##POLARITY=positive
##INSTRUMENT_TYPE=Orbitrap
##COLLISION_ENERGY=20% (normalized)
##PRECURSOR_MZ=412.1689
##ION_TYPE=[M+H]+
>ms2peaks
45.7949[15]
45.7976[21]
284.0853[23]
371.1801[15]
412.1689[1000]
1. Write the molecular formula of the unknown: C22H25N3O3S
2. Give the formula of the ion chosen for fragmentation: C22H26N3O3S+
3. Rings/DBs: 12
4. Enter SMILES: O1CCN(c2ncnc3scc(-c4ccc(OC)cc4)c23)CC2(CCOCC2)C1
